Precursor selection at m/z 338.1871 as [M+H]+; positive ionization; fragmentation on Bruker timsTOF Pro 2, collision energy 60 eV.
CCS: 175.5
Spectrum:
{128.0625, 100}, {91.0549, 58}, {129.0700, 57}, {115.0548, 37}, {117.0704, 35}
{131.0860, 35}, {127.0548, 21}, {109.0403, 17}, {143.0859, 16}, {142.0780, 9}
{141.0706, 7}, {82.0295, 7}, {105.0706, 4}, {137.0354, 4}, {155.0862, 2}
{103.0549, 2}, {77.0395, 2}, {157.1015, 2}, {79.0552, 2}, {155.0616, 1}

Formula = C20H23N3O2
Smiles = COc1cc(C(=O)N2CCCC3(CCCc4ccccc43)C2)ncn1
